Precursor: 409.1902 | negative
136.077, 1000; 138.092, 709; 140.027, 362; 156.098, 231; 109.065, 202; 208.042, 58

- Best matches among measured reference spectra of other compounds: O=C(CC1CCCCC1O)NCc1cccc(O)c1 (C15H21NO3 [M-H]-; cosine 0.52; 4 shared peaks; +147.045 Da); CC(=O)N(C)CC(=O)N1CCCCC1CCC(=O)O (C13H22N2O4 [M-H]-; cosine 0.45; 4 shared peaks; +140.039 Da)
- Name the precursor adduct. [M+HCOO]-
- Based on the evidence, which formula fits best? C20H29ClN2O2
- The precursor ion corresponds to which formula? C21H30ClN2O4-
- Formula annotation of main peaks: 140.027 C7H7ClN-, 138.092 C8H12NO-, 136.077 C8H10NO-, 109.065 C7H9O-
- Groups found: amide; alcohol; aniline nitrogen; benzene ring; pyrrolidine; aryl chloride
- Report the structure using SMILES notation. Clc1ccc(C)c(N2CCC(CNC(=O)CC3CCCCC3O)C2)c1
- MS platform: Bruker timsTOF Pro 2
- Collision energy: 60 eV
- CCS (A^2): 214.1
